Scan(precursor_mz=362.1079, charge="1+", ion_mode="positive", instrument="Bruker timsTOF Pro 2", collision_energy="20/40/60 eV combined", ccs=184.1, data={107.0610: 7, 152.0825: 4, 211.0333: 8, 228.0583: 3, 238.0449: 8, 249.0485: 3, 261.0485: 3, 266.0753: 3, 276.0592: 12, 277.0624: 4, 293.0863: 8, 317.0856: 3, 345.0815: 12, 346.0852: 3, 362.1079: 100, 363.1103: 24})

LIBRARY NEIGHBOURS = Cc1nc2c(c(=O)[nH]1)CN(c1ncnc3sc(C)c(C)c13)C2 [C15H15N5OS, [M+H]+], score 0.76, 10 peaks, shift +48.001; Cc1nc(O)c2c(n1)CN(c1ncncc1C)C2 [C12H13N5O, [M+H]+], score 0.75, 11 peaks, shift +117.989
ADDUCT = [M+H]+
NEUTRAL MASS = 361.0997
CANDIDATE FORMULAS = C19H15N5OS (+2.5 ppm), C11H16F5N5OS (+2.9 ppm), C13H17F2N5O3S (-3.9 ppm), C9H18F6N3O3P (+4.5 ppm), C8H15ClF3N9O2 (+4.7 ppm); 96 CHNOPSFCl formulas within 10 ppm
FORMULA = C19H15N5OS
FRAGMENTS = 345.0815 C19H13N4OS+, 238.0449 C13H8N3S+, 211.0333 C12H7N2S+
SMILES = Cc1nc(O)c2c(n1)CN(c1ncnc3scc(-c4ccccc4)c13)C2
